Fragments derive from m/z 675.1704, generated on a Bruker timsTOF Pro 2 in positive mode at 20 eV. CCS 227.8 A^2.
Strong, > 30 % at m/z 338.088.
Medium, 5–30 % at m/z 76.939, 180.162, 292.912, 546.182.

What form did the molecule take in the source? [2M+H]+
Which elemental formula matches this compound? C16H19NO3S2
Peak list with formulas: 338.088 C16H20NO3S2+
